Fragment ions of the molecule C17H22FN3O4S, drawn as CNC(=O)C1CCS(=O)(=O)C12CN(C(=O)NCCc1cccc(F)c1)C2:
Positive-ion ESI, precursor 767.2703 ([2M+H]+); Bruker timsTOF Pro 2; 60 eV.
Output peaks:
```text
219.080 : 100,
153.102 : 21,
136.076 : 19,
184.044 : 15,
188.039 : 13,
122.062 : 11,
143.017 : 5,
201.067 : 5,
179.083 : 5,
124.077 : 4,
152.071 : 4
```
